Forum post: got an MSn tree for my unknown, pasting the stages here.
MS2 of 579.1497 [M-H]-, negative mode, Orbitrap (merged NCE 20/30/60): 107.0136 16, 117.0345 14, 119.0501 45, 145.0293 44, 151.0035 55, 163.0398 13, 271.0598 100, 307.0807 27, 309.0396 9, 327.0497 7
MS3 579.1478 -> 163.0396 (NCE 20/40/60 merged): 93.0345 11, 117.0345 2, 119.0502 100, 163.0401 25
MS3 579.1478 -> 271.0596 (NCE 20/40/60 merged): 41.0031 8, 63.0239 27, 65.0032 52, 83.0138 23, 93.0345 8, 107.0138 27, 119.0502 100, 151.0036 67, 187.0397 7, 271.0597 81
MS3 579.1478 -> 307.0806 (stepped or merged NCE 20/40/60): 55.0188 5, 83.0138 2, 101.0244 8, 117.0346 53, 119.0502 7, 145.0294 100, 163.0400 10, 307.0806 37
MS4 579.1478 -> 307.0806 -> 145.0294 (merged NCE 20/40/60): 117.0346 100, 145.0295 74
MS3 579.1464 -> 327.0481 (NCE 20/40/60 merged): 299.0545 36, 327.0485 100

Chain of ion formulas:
C30H27O12- -(C21H20O9)-> C9H7O3-
C30H27O12- -(C15H16O7)-> C15H11O5-
C30H27O12- -(C15H12O5)-> C15H15O7- -(C6H10O5)-> C9H5O2-
1. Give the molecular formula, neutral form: C30H28O12
2. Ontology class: Phenylpropanoids and polyketides > Flavonoids > Flavonoid glycosides
3. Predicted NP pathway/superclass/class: Shikimates and Phenylpropanoids; Flavonoids
4. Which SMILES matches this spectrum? O=C(C=Cc1ccc(O)cc1)OC1C(O)C(CO)OC(Oc2cc(O)c3c(c2)OC(c2ccc(O)cc2)CC3=O)C1O
5. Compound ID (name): 7-[3-O-(4-Hydroxycinnamoyl)-beta-D-glucopyranosyloxy]-4',5-dihydroxyflavanone
